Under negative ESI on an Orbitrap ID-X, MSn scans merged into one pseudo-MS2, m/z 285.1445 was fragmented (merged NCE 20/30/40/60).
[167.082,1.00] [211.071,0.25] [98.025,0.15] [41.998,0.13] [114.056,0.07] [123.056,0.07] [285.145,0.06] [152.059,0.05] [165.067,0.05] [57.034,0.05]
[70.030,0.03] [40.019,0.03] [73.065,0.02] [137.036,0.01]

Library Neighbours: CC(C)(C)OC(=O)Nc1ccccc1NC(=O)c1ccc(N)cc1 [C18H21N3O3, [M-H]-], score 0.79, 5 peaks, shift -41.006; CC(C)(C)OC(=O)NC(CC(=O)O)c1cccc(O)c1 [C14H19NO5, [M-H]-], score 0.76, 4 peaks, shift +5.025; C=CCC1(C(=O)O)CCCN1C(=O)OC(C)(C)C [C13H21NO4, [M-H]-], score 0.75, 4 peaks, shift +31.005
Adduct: [M-H]-
Formula: C13H22N2O5
Fragments: 211.071 C9H11N2O4-, 167.082 C8H11N2O2-, 98.025 C4H4NO2-
Smiles: CC(NC(=O)OC(C)(C)C)C(=O)N1CCCC1C(=O)O
Name: Boc-ala-pro-oh
